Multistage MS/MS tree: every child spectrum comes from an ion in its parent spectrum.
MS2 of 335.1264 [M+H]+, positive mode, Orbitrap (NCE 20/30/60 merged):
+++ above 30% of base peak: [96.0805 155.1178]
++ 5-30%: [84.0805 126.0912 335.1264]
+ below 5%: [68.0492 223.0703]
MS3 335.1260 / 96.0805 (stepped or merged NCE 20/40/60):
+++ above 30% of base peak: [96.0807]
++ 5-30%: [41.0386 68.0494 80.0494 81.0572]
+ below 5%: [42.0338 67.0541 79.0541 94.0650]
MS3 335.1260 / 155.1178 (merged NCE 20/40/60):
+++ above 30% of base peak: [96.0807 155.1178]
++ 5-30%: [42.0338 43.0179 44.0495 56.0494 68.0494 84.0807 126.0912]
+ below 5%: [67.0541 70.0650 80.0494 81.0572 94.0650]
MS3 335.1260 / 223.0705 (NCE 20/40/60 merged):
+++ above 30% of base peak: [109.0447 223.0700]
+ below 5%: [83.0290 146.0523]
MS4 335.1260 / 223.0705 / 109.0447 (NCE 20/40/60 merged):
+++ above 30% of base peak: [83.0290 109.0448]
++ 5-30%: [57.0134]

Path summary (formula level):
C16H20ClN4O2+, minus C10H10ClN3O2 gives C6H10N+
C16H20ClN4O2+, minus C8H5ClN2O gives C8H15N2O+
- Composition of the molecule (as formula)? C16H19ClN4O2
- Compound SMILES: N(C(C)=O)C1CCCN(Cc2nc(-c3ccc(Cl)cc3)no2)C1
